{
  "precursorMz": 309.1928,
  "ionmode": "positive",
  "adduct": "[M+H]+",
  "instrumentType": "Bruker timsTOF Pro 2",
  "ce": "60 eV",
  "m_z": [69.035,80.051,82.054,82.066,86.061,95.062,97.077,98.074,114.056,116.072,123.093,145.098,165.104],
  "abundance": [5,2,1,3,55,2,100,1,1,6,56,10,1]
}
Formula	C15H24N4O3
Groups	amide; morpholine; pyrazole
Smiles	CNC(=O)C1CN(C(=O)CC(C)n2nc(C)cc2C)CCO1
